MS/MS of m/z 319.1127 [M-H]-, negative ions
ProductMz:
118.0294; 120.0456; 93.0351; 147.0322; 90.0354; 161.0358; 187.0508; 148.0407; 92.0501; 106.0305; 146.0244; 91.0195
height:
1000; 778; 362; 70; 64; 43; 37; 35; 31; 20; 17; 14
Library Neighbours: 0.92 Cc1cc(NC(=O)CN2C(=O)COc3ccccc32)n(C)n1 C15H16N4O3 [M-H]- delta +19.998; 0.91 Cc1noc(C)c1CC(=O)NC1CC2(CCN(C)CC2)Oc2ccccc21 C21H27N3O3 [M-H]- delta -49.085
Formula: C16H20N2O3S
Smiles: CCSC1CCCC1NC(=O)c1cccc2c1NC(=O)CO2
Instrument: Bruker timsTOF Pro 2
Collision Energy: 60 eV
Ccs: 173.1
